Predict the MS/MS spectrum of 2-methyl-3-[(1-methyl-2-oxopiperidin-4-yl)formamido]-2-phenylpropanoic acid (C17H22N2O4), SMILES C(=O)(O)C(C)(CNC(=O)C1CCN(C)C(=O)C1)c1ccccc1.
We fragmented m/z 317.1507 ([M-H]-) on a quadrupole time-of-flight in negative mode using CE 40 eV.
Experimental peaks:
Mz:155.083; int:1.00; label:C7H11N2O2-
Mz:138.055; int:0.03; label:C7H8NO2-
Mz:137.071; int:0.06; label:C7H9N2O-
Mz:112.076; int:0.02; label:C6H10NO-
Mz:98.061; int:0.06; label:C5H8NO-
